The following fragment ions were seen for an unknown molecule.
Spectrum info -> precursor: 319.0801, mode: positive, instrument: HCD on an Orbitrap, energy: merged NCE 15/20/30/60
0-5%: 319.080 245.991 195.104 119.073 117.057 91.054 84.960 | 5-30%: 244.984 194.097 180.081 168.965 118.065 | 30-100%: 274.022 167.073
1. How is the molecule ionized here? [M+H]+
2. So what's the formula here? C16H19BrN2
3. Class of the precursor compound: Pheniramines
4. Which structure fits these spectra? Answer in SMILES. CN(C)CCC(c1ccc(Br)cc1)c1ccccn1
5. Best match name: Brompheniramine
